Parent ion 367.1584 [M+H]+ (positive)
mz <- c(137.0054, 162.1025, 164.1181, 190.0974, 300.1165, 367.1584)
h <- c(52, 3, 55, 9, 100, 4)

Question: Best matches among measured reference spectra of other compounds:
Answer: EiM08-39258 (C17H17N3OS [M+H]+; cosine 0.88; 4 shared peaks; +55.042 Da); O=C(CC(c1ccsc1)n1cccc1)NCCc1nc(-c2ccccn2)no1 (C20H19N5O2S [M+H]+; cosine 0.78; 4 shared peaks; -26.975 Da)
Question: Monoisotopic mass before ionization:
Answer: 366.1514
Question: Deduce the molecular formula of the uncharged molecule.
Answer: C20H22N4OS
Question: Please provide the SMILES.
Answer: O=C(CC(c1cccs1)n1cccc1)N1CCN(c2ccccn2)CC1
Question: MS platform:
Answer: Orbitrap ID-X
Question: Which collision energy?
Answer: NCE 20%
